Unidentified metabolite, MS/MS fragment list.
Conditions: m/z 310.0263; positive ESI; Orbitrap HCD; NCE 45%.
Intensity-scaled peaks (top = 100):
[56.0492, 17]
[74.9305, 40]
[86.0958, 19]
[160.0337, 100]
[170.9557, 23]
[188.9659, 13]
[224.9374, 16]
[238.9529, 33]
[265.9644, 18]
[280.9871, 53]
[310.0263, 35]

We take [M+H-H2O]+, so the intact neutral weighs 310.0263 + 17.0033 = 327.0296 Da.
The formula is C14H18BrNOS (+1.0 ppm, RDBE 6).
Going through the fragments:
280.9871 C12H12BrNS+, loss of C2H5
265.9644 C11H9BrNS+, loss of C3H8
238.9529 C10H8BrS+, loss of C4H9N
224.9374 C9H6BrS+, loss of C5H11N
160.0337 C10H8S+, loss of C4H9BrN
56.0492 C3H6N+, loss of C11H11BrS
Proposed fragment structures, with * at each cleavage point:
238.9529 *CC(*)c1cc2cc(Br)ccc2s1
224.9374 *C(*)c1cc2cc(Br)ccc2s1
The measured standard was 1-(5-bromo-1-benzothien-2-yl)-2-(diethylamino)ethanol (C14H18BrNOS), SMILES CCN(CC)CC(O)c1cc2cc(Br)ccc2s1.
